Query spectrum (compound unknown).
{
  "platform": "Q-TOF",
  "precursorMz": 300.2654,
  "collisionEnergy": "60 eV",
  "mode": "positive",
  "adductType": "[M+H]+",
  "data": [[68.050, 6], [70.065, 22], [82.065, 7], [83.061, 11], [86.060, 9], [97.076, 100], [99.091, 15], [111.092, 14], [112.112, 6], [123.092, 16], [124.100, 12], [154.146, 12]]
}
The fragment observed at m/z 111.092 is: C6H11N2+. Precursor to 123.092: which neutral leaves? C9H23NO2. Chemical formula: C16H33N3O2. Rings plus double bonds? 2. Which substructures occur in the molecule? amide, alcohol, tertiary amine, piperazine. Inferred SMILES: CCCCC(C(N)=O)N1CCN(CC(O)C(C)(C)C)CC1.
